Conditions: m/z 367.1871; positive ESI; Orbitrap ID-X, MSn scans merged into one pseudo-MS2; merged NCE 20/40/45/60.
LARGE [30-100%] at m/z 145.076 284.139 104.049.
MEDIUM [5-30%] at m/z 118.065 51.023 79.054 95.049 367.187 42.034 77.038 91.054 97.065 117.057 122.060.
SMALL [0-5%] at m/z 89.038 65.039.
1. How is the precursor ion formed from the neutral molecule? [M+H]+
2. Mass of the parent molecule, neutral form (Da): 366.1804
3. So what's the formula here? C19H22N6O2
4. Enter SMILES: O=C(NC1CC(Cn2ccnc2-c2ccccc2)CC1O)c1ncnn1C
